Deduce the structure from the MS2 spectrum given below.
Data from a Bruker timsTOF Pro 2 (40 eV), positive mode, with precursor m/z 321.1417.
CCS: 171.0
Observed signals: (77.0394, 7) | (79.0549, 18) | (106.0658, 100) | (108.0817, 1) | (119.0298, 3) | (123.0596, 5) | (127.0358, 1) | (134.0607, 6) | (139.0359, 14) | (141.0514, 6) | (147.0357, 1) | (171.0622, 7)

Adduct [M+H]+ -> M = 321.1417 - 1.0073 = 320.1344 Da
45 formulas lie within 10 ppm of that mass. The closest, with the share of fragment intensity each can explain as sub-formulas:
C10H18F2N8S +0.3 ppm, 99%
C14H19F3N2O3 -1.1 ppm, 99%
C17H18F2N2O2 +2.5 ppm, 100%
Tied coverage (C17H18F2N2O2 / C10H18F2N8S). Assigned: C17H18F2N2O2 | +2.5 ppm | RDBE 9
Assigned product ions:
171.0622 C9H9F2O+, loss of C8H10N2O
141.0514 C8H7F2+, loss of C9H12N2O2
139.0359 C8H5F2+, loss of C9H14N2O2
123.0596 C8H8F+, loss of C9H11FN2O2
Each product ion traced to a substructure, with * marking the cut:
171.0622 *C(COC)c1ccc(F)c(F)c1
141.0514 *CC(*)c1ccc(F)c(F)c1
139.0359 *CC(*)c1ccc(F)c(F)c1
Thus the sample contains 3-cyclopropyl-N-[1-(3,4-difluorophenyl)-2-methoxyethyl]-1H-pyrrole-2-carboxamide (C17H18F2N2O2), drawn as c1(C2CC2)cc[nH]c1C(=O)NC(COC)c1ccc(F)c(F)c1.
